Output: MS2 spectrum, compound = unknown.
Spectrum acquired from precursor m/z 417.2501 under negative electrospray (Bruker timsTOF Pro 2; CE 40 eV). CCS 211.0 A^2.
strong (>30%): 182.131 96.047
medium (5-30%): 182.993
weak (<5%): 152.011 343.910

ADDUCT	[M+HCOO]-
FRAGMENTS	182.131 C9H16N3O-, 96.047 C5H6NO-
FORMULA	C21H32N4O2
RDBE	8
GROUPS	amide; tertiary amine; urea; benzene ring; piperazine
SMILES	CC(C)(C)c1ccc(CNC(=O)N2CCN(CC(=O)NC3CC3)CC2)cc1
